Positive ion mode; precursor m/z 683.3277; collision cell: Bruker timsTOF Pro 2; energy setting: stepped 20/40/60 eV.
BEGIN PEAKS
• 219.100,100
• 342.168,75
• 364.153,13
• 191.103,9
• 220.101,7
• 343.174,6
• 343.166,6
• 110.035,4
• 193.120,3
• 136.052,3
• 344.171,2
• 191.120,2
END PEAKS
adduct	[2M+H]+
neutral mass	341.1600
formula	C16H19N7O2
smiles	COc1ccccc1NC(=O)c1c(C)n[nH]c1NCc1cnn(C)n1
